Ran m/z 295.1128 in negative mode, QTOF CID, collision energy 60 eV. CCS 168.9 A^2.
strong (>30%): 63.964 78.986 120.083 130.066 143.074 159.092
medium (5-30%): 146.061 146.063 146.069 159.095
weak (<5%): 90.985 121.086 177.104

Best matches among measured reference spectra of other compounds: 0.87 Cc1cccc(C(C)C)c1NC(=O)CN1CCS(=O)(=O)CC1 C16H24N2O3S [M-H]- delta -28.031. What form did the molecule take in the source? [M-H]-. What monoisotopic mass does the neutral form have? 296.1195. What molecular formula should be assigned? C14H20N2O3S. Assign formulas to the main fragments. 159.092 C10H11N2-; 143.074 C10H9N-; 120.083 C8H10N-; 78.986 CH3O2S-; 63.964 O2S-. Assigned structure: C(=O)(CN1CCS(=O)(=O)CC1)Nc1c(C)cccc1C. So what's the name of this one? N-(2,6-dimethylphenyl)-2-(1,1-dioxo-1lambda6-thiomorpholin-4-yl)acetamide.
